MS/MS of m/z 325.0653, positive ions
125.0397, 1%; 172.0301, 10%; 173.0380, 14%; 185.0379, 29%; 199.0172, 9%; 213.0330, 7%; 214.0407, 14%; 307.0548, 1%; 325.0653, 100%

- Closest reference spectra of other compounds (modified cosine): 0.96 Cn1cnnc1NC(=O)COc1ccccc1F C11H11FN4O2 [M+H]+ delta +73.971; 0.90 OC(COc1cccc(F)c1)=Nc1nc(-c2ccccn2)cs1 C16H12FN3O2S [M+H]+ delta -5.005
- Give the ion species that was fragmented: [M+H]+
- what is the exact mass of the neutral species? 324.0580
- Formula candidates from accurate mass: C14H13FN2O4S (+0.1 ppm), C13H15ClF2O5 (+1.3 ppm), C15H17O4PS (-1.5 ppm), C9H14ClFN6O2S (+2.7 ppm), C16H15Cl2FN2 (-5.0 ppm); 48 CHNOPSFCl formulas within 5 ppm
- Formula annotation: C14H13FN2O4S
- Major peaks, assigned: 214.0407 C8H10N2O3S+; 199.0172 C7H7N2O3S+; 185.0379 C7H9N2O2S+; 173.0380 C6H9N2O2S+; 172.0301 C6H8N2O2S+
- Detected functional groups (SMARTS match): ester, amide, methoxy, benzene ring, thiazole, aryl fluoride
- Structure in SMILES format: COC(=O)c1sc(NC(=O)COc2ccccc2F)nc1C
- Which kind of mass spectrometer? Orbitrap ID-X
- Which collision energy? NCE 20
